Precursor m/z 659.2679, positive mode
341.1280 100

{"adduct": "[2M+Na]+", "formula": "C17H19FN2O3", "precursor_ion": "C34H38F2N4NaO6+", "instrument": "Bruker timsTOF Pro 2", "collision_energy": "20 eV", "ccs": "256.2"}
